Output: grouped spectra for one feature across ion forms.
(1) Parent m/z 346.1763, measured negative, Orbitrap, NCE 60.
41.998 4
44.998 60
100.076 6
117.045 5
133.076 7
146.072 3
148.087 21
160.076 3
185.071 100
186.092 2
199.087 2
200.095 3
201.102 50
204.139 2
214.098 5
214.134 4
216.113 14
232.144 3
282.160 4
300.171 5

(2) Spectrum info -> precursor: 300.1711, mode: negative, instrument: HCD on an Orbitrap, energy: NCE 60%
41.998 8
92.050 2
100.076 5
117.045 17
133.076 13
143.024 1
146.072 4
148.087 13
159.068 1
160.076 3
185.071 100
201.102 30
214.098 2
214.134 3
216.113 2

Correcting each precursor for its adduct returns 301.1781 from 346.1763 as [M+HCOO]-; 301.1784 from 300.1711 as [M-H]-.
{"formula": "C17H23N3O2", "fragments": "from the [M-H]- precursor, 201.102 C12H13N2O-, 185.071 C11H9N2O-, 148.087 C8H10N3-, 133.076 C8H9N2-, 41.998 CNO-", "smiles": "c1c(NC(=O)C2CC2)cccc1C(C)=NNC(=O)CCCC"}
